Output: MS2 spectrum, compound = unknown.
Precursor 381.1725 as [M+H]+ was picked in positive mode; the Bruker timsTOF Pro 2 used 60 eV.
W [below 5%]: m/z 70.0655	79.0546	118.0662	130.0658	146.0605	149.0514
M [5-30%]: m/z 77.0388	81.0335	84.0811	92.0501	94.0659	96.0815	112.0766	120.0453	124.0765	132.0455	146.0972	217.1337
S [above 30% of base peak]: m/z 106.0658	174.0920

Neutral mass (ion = [M+H]+): 381.1725 - 1.0073 = 380.1652 Da.
Of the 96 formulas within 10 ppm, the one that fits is C21H21FN4O2 (+1.0 ppm, RDBE 13).
Main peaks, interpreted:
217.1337 C13H17N2O+, loss of C8H5FN2O
112.0766 C6H10NO+, loss of C15H12FN3O
96.0815 C6H10N+, loss of C15H12FN3O2
84.0811 C5H10N+, loss of C16H12FN3O2; tetrahydropyridinium (piperidine type)
77.0388 C6H5+, loss of C15H17FN4O2; phenyl
Fragments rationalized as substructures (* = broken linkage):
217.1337 *CN1CCCC(C(=O)Nc2ccccc2)C1
112.0766 *C(=O)C1CCCN(*)C1
96.0815 *CN1CCCC(*)C1
84.0811 *C1CCCN(*)C1
With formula C21H21FN4O2, the structure that explains the spectrum is O=C(Nc1ccccc1)C1CCCN(Cc2nc(-c3ccc(F)cc3)no2)C1.
